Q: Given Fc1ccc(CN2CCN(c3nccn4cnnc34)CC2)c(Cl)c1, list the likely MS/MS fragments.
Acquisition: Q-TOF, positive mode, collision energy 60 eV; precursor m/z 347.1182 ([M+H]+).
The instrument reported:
(162.0783, 7)  (143.0064, 100)  (136.0625, 4)  (135.0669, 9)  (121.0512, 6)  (116.9903, 5)  (108.0369, 8)  (107.0294, 14)  (94.0398, 3)  (83.0294, 3)
Ion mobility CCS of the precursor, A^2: 180.4
